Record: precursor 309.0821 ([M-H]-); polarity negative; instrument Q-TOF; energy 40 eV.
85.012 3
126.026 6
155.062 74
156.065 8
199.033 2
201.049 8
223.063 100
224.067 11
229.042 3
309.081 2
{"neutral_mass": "310.0888", "formula": "C16H14N4OS", "precursor_ion": "C16H13N4OS-", "fragments": "155.062 C10H7N2-; 126.026 C5H6N2S-", "rdbe": "12", "smiles": "CCc1csc(NC(=O)c2cnc(-c3ccccc3)nc2)n1", "name": "N-(4-ethyl-1,3-thiazol-2-yl)-2-phenylpyrimidine-5-carboxamide"}
